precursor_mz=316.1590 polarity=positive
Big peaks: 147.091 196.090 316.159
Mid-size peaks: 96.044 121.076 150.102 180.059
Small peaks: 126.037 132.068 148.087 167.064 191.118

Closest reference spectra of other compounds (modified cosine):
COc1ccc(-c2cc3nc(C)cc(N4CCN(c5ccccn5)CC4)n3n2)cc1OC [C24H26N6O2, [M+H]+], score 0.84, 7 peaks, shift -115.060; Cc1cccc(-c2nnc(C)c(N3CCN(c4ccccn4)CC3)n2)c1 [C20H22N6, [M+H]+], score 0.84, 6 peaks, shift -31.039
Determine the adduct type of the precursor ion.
[M+H]+
What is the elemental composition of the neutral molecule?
C16H21N5S
Groups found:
thioether, pyridine, piperazine, pyrimidine
Report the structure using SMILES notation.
CSc1nc(C)c(C)c(N2CCN(c3ccccn3)CC2)n1
Identity:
4,5-dimethyl-2-(methylsulfanyl)-6-[4-(pyridin-2-yl)piperazin-1-yl]pyrimidine
Instrument:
Orbitrap ID-X
CE:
stepped or merged NCE 20/45/60
